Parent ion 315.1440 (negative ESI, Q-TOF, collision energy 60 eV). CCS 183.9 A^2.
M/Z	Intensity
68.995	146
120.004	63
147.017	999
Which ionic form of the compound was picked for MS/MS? [M-H]-. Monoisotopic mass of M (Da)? 316.1511. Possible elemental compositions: C9H25N4O6P (+0.3 ppm), C14H19F3N4O (+0.6 ppm), C10H21N8O2P (-3.9 ppm), C12H27ClFN2O2P (+9.5 ppm); 40 CHNOPSFCl formulas within 10 ppm. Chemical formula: C14H19F3N4O. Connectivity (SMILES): CCN1CCCCC1CNC(=O)c1cnc(C(F)(F)F)nc1.
